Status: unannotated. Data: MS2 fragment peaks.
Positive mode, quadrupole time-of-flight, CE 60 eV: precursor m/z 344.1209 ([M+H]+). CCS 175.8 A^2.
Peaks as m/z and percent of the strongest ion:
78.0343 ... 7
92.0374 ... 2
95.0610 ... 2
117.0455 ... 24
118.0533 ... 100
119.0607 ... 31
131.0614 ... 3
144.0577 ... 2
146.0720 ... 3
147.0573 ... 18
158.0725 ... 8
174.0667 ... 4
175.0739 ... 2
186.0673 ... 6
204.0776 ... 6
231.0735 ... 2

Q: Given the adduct [M+H]+, what is the neutral mass? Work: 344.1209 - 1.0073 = 343.1136 Da.
Accurate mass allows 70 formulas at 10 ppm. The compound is C18H15F2N3O2 (+1.1 ppm, 12 rings plus double bonds).
So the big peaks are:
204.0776 C10H10N3O2+, loss of C8H6F2
174.0667 C9H8N3O+, loss of C9H8F2O
119.0607 C7H7N2+, loss of C11H9F2NO2
78.0343 C5H4N+, loss of C13H12F2N2O2
Rough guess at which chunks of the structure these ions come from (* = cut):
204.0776 *C(O)CN(*)C(=O)c1ccc2nccn2c1
174.0667 *CN(*)C(=O)c1ccc2nccn2c1
119.0607 *c1ccc2nccn2c1
Final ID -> O=C(c1ccc2nccn2c1)N1CC(O)CC1c1ccc(F)c(F)c1 | C18H15F2N3O2
